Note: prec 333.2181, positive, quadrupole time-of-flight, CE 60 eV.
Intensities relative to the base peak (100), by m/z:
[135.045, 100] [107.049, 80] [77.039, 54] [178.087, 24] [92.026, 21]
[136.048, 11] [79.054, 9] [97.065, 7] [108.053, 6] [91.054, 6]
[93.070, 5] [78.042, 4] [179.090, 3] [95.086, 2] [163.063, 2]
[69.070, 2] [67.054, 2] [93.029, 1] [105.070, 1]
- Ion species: [M+H]+
- Determine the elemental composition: C19H28N2O3
- Deduced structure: COc1cccc(C(=O)NCCNC2C3CCCOC3C2(C)C)c1
